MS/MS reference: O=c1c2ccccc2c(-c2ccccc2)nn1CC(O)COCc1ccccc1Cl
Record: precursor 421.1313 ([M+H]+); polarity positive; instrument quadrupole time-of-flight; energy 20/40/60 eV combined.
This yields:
89.0390 : 6
99.0003 : 2
125.0160 : 100
130.0294 : 8
208.0780 : 2
223.0870 : 16
235.0868 : 16
261.1023 : 3
279.1131 : 54
403.1212 : 6
421.1315 : 14
Ion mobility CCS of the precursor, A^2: 194.2
